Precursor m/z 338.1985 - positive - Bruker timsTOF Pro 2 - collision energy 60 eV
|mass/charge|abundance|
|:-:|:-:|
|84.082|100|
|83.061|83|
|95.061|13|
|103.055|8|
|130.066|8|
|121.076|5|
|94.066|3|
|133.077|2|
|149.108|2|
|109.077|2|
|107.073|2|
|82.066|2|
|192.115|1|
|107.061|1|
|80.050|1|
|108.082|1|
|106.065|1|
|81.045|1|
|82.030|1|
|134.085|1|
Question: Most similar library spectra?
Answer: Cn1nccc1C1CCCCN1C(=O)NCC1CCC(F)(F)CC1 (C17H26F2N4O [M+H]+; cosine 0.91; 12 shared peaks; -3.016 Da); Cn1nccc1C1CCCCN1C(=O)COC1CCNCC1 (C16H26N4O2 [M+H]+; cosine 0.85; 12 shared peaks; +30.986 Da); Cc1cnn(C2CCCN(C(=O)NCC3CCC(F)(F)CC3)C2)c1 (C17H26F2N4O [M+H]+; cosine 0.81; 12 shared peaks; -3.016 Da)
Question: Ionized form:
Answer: [M+H]+
Question: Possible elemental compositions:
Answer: C17H28N3O2P (-2.0 ppm), C19H23N5O (+2.9 ppm), C15H28FNO6 (+3.4 ppm), C15H29ClFN3O2 (-6.0 ppm), C17H33Cl2NO (-8.0 ppm); 22 CHNOPSFCl formulas within 10 ppm
Question: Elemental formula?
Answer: C19H23N5O
Question: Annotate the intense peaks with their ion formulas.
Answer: 130.066 C9H8N+, 103.055 C8H7+, 95.061 C5H7N2+, 84.082 C5H10N+, 83.061 C4H7N2+
Question: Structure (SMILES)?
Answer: Cn1nccc1C1CCCCN1C(=O)NCCc1cccc(C#N)c1
